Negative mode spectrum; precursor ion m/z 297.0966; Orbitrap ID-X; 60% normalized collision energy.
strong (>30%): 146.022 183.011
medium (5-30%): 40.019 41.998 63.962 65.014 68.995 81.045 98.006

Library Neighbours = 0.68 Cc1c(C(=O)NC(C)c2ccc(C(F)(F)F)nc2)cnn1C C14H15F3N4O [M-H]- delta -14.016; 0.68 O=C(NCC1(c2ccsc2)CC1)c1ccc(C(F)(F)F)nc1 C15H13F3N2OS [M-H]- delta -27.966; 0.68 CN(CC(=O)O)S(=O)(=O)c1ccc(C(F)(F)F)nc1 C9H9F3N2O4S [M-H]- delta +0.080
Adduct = [M-H]-
Neutral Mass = 298.1041
Candidate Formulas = C13H13F3N4O (-0.9 ppm), C11H18N6S2 (+1.5 ppm), C10H14N6O5 (+4.4 ppm); 20 CHNOPSFCl formulas within 5 ppm
Formula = C13H13F3N4O
Smiles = Cc1cc(C(=O)NC(C)c2ccc(C(F)(F)F)nc2)n[nH]1
